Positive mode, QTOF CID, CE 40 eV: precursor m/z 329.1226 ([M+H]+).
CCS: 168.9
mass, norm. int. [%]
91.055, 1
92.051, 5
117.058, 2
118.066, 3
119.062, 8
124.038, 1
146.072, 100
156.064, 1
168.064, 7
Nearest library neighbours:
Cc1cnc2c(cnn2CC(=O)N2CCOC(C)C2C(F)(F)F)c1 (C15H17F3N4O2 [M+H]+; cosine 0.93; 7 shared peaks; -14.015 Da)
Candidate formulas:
C14H15F3N4O2 (+1.9 ppm), C16H21FO4S (+2.6 ppm), C11H17ClN8O2 (-3.0 ppm), C13H23Cl2FN2O2 (+9.9 ppm); 60 CHNOPSFCl formulas within 10 ppm
Which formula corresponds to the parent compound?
C14H15F3N4O2
Peak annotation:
168.064 C6H9F3NO+
Give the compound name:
1-[3-methoxy-3-(trifluoromethyl)azetidin-1-yl]-2-{5-methyl-1H-pyrazolo[3,4-b]pyridin-1-yl}ethan-1-one
Please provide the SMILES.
COC1(C(F)(F)F)CN(C(=O)Cn2ncc3cc(C)cnc32)C1
